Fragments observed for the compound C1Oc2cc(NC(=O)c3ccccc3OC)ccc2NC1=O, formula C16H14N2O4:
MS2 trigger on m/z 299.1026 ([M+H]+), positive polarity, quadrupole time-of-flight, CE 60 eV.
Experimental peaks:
# mass/charge	RelativeIntensity	label
77.0395	100	C6H5+
79.0553	6	C6H7+
92.0263	51	C6H4O+
105.0340	6	C7H5O+
120.0209	7	C7H4O2+
135.0444	47	C8H7O2+
